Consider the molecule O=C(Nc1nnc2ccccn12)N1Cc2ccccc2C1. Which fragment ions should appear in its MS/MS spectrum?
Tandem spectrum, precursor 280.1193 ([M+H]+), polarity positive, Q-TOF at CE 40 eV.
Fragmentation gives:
161.046:100 (C7H5N4O+) | 146.061:20 (C9H8NO+) | 120.081:4 (C8H10N+) | 119.050:4 | 118.066:5 (C8H8N+) | 93.046:12 | 91.055:7 (C7H7+)
